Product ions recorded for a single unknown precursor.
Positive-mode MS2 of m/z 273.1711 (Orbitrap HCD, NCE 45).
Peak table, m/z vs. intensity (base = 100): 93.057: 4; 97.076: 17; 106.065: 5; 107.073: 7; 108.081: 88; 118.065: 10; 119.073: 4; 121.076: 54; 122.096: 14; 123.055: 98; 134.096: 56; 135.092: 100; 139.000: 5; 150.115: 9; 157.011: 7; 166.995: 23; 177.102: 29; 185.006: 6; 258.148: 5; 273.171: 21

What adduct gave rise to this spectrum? [M+H]+. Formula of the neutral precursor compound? C15H20N4O. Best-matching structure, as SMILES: CCc1cnccc1C(C)NC(=O)c1cc(C)nn1C. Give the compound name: N-[1-(3-ethylpyridin-4-yl)ethyl]-1,3-dimethyl-1H-pyrazole-5-carboxamide.
